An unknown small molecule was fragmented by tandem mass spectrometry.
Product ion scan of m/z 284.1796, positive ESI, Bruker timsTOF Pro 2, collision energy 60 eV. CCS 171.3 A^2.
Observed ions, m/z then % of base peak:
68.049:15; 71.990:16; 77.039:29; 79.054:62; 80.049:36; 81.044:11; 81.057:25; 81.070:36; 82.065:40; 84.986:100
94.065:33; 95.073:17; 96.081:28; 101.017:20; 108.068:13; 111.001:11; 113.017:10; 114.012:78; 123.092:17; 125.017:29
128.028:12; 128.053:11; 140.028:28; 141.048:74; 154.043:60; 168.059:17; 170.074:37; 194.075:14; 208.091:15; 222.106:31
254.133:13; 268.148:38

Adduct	[M+H]+
Neutral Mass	283.1718
Precursor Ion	C14H26N3OS+
Fragments	141.048 C6H9N2S+, 114.012 C3H4N3S+, 84.986 C2HN2S+
Formula	C14H25N3OS
Rdbe	4
Smiles	CCOCC1CCN(c2nnc(C(C)(C)C)s2)CC1
